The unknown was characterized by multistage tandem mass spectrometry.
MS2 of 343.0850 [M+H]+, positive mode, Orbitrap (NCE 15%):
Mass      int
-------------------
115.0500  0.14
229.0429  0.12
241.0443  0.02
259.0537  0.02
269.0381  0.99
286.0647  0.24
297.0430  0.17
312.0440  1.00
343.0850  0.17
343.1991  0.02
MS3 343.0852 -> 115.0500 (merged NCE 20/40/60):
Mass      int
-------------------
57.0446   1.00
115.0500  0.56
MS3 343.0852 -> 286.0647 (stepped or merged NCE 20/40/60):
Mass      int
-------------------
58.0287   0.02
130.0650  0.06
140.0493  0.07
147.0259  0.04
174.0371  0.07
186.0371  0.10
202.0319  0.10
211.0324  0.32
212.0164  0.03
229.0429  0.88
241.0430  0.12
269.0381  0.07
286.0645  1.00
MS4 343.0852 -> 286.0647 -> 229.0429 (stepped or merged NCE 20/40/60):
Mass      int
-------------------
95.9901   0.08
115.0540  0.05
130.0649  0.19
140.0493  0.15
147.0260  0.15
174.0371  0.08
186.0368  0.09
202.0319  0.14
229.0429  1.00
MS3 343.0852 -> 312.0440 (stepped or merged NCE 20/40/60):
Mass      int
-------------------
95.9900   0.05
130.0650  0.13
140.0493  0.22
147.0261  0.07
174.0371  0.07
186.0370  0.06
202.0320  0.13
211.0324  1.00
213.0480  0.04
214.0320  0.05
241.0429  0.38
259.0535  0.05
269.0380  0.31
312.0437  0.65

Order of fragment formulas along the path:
C16H15N4O3S+ -(C12H8N2OS)-> C4H7N2O2+
C16H15N4O3S+ -(C2H3NO)-> C14H12N3O2S+ -(C2H3NO)-> C12H9N2OS+
C16H15N4O3S+ -(CH5N)-> C15H10N3O3S+
Q: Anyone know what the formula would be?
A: C16H14N4O3S
Q: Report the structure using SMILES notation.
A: c12ncn(CC(=O)NC(=O)NC)c(=O)c1cc(-c1ccccc1)s2
